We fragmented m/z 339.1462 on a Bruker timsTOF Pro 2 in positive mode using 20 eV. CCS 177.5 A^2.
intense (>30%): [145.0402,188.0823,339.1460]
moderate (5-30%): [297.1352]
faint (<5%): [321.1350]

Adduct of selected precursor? [M+H]+
What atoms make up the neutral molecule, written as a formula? C18H18N4O3
Resolved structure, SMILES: c12cc(C(=O)NCCOc3cccc(NC(C)=O)c3)ccc1[nH]cn2
